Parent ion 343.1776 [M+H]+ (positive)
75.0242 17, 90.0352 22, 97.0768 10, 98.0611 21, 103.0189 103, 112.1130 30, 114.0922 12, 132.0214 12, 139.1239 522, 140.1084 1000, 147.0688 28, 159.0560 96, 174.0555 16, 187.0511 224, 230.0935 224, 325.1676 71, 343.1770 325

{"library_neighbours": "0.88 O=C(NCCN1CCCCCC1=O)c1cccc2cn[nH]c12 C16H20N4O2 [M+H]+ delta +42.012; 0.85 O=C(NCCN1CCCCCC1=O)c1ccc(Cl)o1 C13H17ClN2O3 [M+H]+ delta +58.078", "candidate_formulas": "C17H30Cl2F2 (+3.1 ppm), C18H22N4O3 (+3.3 ppm), C13H20F2N8O (-7.3 ppm); 47 CHNOPSFCl formulas within 10 ppm", "formula": "C18H22N4O3", "groups": "amide, lactam, benzene ring", "smiles": "C(CNC(=O)c1ccc(-c2nc(C)no2)cc1)N1CCCCCC1=O", "instrument": "Bruker timsTOF Pro 2", "collision_energy": "20/40/60 eV combined", "ccs": "189.8"}
